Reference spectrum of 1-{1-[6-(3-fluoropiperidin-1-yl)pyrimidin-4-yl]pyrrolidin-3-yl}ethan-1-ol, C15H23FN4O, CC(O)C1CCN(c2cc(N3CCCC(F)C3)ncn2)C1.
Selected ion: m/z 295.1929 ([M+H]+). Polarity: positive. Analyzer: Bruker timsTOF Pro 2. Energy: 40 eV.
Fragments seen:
153.083 3
189.114 13
197.120 5 C9H14FN4+
203.130 7
209.120 70 C10H14FN4+
221.141 21 C11H17N4O+
229.146 9
235.136 3 C12H16FN4+
247.156 41 C13H19N4O+
248.153 7
249.152 17 C13H18FN4+
257.177 29
262.160 2 C14H19FN4+
275.186 46 C15H23N4O+
277.183 67 C15H22FN4+
295.194 100 C15H24FN4O+
Ion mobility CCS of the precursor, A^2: 172.4
